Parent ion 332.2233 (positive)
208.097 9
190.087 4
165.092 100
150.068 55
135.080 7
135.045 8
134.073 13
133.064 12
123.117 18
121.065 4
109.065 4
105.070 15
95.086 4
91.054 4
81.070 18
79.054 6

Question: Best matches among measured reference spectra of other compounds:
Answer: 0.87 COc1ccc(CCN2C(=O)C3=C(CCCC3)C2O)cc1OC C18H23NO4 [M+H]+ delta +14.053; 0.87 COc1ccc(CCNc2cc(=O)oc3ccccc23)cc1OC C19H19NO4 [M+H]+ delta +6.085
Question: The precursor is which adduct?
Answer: [M+H]+
Question: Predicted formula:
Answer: C20H29NO3
Question: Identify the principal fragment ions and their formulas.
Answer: 165.092 C10H13O2+, 150.068 C9H10O2+, 123.117 C9H15+, 105.070 C8H9+, 81.070 C6H9+
Question: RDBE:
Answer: 7
Question: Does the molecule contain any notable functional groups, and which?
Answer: amide; methoxy; benzene ring
Question: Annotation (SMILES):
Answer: COc1ccc(CCNC(=O)C2C(C=C(C)C)C2(C)C)cc1OC
Question: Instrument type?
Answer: Bruker timsTOF Pro 2
Question: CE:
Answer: 40 eV
